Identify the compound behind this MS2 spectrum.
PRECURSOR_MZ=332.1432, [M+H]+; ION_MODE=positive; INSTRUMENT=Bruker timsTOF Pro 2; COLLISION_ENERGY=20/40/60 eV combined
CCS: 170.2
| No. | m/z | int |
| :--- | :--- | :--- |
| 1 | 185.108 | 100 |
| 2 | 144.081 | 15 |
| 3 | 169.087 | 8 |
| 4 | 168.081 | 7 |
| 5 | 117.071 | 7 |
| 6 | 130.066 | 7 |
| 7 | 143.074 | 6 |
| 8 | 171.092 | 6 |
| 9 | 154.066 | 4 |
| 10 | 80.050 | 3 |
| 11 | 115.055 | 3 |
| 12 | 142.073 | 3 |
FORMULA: C17H21N3O2S
GROUPS: amide, benzene ring, pyrazole
SMILES: Cc1cc(C)n(-c2ccc(CS(=O)CC(=O)NC3CC3)cc2)n1
